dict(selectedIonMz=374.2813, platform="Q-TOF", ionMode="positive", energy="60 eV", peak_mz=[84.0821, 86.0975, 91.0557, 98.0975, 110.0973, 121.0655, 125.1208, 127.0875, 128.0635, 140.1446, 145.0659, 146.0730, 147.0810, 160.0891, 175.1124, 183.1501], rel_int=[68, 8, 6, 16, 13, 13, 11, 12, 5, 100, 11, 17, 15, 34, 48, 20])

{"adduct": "[M+H]+", "formula": "C22H35N3O2", "smiles": "CC(C)CN1CCC(NC(=O)NCC2CCCc3cc(OC)ccc32)CC1"}
